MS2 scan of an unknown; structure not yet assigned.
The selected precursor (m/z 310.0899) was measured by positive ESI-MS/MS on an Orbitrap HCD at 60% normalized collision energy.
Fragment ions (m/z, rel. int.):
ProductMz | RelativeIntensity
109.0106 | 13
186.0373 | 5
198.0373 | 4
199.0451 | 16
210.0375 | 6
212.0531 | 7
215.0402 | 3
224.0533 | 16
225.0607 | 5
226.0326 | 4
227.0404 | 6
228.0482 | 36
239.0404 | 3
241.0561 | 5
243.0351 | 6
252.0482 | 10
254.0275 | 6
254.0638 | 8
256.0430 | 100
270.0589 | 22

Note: [M+H]+ assumed; M = 310.0899 - 1.0073 = 309.0826 Da.
At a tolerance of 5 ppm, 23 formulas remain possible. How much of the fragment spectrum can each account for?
C9H17FN5O2PS +0.5 ppm, 99%
C12H14F3NO5 +0.7 ppm, 95%
C18H15NO2S +0.9 ppm, 100%
C10H11N7O5 +1.5 ppm, 95%
Fragment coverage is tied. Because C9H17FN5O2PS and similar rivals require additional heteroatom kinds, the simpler C18H15NO2S is chosen (+0.9 ppm; RDBE 12).
Annotated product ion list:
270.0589 C15H12NO2S+, loss of C3H4
256.0430 C14H10NO2S+, loss of C4H6
228.0482 C13H10NOS+, loss of C5H6O
224.0533 C14H10NS+, loss of C4H6O2
199.0451 C12H9NS+, loss of C6H7O2
These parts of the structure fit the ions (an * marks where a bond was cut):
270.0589 *Oc1ccc(-c2nc3ccccc3s2)cc1OCC
Compound: c1cc(OCC#C)c(OCC)cc1-c1nc2ccccc2s1; Formula: C18H15NO2S
